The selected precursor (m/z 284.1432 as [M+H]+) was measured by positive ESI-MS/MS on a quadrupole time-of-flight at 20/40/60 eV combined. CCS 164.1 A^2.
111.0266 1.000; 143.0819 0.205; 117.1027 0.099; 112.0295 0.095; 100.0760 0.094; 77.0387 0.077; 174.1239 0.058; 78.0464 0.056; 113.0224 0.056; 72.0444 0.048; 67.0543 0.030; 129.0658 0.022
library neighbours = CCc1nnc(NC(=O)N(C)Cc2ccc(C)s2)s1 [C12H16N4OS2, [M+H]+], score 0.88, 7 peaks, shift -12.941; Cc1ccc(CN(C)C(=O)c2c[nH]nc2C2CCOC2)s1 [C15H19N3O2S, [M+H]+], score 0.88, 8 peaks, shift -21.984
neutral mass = 283.1354
candidate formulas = C13H21N3O2S (+1.7 ppm), C10H22FN3O3S (-2.4 ppm), C11H23FNO4P (+3.7 ppm), C10H19F2N3O4 (+5.5 ppm), C14H22NO3P (+7.7 ppm); 19 CHNOPSFCl formulas within 10 ppm
formula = C13H21N3O2S
fragments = 143.0819 C6H11N2O2+, 117.1027 C5H13N2O+, 111.0266 C6H7S+
smiles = Cc1ccc(CN(C)C(=O)NCCC(=O)N(C)C)s1
